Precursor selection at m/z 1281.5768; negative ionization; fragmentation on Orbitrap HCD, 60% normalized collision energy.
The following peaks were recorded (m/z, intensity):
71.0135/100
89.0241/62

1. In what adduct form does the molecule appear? [M-H]-
2. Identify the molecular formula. C59H94O30
3. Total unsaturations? 13
4. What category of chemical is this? Prenol lipids / Terpene glycosides
5. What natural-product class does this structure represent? Terpenoids / Triterpenoids
6. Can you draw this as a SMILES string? CC1(C)CCC2(C(=O)OC3OC(COC4OC(COC5OC(CO)C(O)C(O)C5O)C(O)C(O)C4O)C(O)C(OC4OC(CO)C(O)C(O)C4O)C3O)C(O)CC3(C)C(=CCC4C5(C)CCC(OC6OCC(O)C(O)C6O)C(C)(C(=O)O)C5CCC43C)C2C1
7. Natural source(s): Saponaria officinalis
